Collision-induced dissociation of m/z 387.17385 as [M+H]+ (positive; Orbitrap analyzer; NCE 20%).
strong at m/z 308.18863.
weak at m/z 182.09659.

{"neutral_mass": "386.1664", "formula": "C21H26N2O3S", "fragments": "308.18863 C20H24N2O+; 182.09659 C13H12N+", "name": "N-cyclohexyl-2-[1,2-dihydro-5-acenaphthylenyl(methylsulfonyl)amino]acetamide", "smiles": "CS(=O)(=O)N(CC(=O)NC1CCCCC1)c1ccc2c3c(cccc13)CC2"}
